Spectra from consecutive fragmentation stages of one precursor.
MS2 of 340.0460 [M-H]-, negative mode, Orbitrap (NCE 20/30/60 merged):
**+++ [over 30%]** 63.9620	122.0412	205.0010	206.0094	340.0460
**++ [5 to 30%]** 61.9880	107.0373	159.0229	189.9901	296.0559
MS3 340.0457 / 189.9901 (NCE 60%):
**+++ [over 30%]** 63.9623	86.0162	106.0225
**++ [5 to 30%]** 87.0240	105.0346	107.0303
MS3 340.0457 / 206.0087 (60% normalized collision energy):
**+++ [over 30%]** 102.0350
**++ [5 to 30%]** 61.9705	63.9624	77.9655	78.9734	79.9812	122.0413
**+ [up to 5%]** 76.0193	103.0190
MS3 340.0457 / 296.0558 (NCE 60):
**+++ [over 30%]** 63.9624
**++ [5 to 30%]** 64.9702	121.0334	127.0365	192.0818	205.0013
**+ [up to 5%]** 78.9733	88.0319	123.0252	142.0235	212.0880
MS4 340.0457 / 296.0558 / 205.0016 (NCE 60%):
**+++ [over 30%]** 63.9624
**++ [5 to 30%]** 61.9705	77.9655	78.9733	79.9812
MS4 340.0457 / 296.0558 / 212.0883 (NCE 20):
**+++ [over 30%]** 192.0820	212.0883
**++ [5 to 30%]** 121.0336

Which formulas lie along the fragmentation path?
C15H12F2NO4S-, minus C8H8NO2 gives C7H4F2O2S-
C15H12F2NO4S-, minus C8H6O2 gives C7H6F2NO2S-
C15H12F2NO4S-, minus CO2 gives C14H12F2NO2S-, minus C7H7 gives C7H5F2NO2S-
{"formula": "C15H13F2NO4S", "smiles": "c1(S(=O)(=O)NCc2cccc(C(=O)O)c2)ccc(C(F)F)cc1"}
